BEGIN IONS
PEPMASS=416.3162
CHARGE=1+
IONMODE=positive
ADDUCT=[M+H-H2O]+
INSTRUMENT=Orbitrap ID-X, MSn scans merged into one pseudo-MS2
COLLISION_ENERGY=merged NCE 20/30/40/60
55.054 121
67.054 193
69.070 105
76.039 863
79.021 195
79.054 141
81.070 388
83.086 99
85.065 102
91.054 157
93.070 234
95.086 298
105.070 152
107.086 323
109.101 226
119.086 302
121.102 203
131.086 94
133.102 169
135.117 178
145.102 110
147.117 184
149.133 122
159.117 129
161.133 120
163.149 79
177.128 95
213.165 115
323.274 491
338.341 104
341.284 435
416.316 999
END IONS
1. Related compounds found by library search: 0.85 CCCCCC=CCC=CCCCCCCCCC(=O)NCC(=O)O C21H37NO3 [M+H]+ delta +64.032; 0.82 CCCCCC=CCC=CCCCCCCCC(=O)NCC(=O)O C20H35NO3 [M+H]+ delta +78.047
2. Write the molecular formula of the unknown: C26H43NO4
3. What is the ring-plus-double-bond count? 6
4. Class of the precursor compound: Lipids and lipid-like molecules > Steroids and steroid derivatives
5. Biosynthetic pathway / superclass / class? Terpenoids / Steroids / Cholane steroids
6. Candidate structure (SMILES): CC(CCC(=O)NCC(=O)O)C1CCC2C3CCC4CC(O)CCC4(C)C3CCC12C
7. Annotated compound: Glycolithocholic acid
